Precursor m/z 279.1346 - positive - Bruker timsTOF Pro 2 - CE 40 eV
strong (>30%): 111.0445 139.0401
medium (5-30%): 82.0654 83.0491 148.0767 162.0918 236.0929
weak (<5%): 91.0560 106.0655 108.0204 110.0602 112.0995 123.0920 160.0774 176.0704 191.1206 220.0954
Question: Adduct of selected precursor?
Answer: [M+H-CH3OH]+
Question: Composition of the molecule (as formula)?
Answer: C15H22N2O5
Question: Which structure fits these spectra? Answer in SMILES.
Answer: CNC(=O)C1(COC)CCCN1C(=O)c1ccc(COC)o1
Question: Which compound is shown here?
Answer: 2-(methoxymethyl)-1-[5-(methoxymethyl)furan-2-carbonyl]-N-methylpyrrolidine-2-carboxamide
